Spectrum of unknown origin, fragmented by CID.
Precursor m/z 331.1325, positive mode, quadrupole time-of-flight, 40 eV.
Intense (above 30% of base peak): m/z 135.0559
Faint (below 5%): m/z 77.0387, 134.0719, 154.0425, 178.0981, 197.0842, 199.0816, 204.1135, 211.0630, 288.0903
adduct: [M+H]+
formula: C17H19ClN4O
smiles: O=C(c1n[nH]c2c1CCC2)N1CCN(c2ccc(Cl)cc2)CC1
name: 1-(4-chlorophenyl)-4-{1H,4H,5H,6H-cyclopenta[c]pyrazole-3-carbonyl}piperazine
